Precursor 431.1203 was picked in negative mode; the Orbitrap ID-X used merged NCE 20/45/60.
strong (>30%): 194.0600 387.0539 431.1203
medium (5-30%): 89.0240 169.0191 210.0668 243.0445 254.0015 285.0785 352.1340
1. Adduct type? [M-H]-
2. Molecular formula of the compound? C22H25ClN2O3S
3. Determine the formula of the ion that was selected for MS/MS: C22H24ClN2O3S-
4. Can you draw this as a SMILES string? CS(=O)(=O)N(Cc1ccccc1Cl)c1ccc(C(=O)NC2CC3CCC2C3)cc1
5. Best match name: N-bicyclo[2.2.1]hept-2-yl-4-[(2-chlorobenzyl)(methylsulfonyl)amino]benzamide
